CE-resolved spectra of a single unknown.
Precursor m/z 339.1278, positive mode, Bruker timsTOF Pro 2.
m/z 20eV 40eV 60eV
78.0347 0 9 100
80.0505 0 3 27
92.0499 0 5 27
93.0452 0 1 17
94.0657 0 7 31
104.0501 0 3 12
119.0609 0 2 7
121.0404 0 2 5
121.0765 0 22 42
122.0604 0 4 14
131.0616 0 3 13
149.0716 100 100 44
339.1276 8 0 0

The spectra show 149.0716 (C8H9N2O+) as the strongest signal at low energy, with 78.0347 (C5H4N+) taking its place at high energy.
ADDUCT	[M+H]+
FRAGMENTS	149.0716 C8H9N2O+, 131.0616 C8H7N2+, 121.0765 C7H9N2+, 104.0501 C7H6N+, 93.0452 C5H5N2+, 92.0499 C6H6N+, 80.0505 C5H6N+, 78.0347 C5H4N+
FORMULA	C18H18N4OS
SMILES	CN(C)c1ncccc1C(=O)Nc1ccc2nc(C3CC3)sc2c1
